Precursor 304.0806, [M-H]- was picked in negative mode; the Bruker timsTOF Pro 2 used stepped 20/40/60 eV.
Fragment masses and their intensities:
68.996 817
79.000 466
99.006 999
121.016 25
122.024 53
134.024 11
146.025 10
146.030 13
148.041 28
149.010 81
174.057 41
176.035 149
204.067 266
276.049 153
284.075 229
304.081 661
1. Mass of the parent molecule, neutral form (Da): 305.0875
2. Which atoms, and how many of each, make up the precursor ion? C13H13F3NO4-
3. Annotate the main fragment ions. 284.075 C13H12F2NO4-; 276.049 C11H9F3NO4-; 204.067 C11H10NO3-; 176.035 C9H6NO3-; 122.024 C6H4NO2-; 99.006 C2H2F3O-; 79.000 C2HF2O-; 68.996 CF3-
4. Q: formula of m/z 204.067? C11H10NO3-
5. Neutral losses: FH (hydrogen fluoride) to 284.075; C2H4 (ethylene) to 276.049
6. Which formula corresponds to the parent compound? C13H14F3NO4
7. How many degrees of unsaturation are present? 6
8. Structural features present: amide; benzene ring; trifluoromethyl
9. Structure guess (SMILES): O=C(CCOCC(F)(F)F)Nc1ccc2c(c1)OCCO2
10. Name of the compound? N-(2,3-dihydro-1,4-benzodioxin-6-yl)-3-(2,2,2-trifluoroethoxy)propanamide
